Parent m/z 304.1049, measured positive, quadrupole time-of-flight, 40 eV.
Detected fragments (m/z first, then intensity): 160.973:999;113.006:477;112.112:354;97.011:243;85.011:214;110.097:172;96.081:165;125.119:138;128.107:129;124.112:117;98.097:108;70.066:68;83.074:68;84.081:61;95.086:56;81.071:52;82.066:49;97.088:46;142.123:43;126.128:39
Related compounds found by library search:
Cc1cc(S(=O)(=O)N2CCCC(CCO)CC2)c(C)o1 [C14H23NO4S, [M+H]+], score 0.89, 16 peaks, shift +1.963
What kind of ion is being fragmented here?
[M+H]+
Which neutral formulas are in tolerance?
C13H19ClFN3S (+1.3 ppm), C13H21NO3S2 (+4.4 ppm), C10H23ClFN3S2 (-9.8 ppm), C10H14F5N3O2 (-9.9 ppm); 45 CHNOPSFCl formulas within 10 ppm
Formula:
C13H21NO3S2
Can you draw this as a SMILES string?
Cc1ccsc1S(=O)(=O)N1CCCC(CCO)CC1
